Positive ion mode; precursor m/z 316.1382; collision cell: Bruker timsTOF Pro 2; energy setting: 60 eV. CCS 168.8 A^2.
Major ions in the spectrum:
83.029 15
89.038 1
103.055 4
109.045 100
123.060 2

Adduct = [M+H]+
Formula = C15H22FNO3S
Smiles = CC(C)C(Cc1ccc(F)cc1)NC(=O)CCS(C)(=O)=O
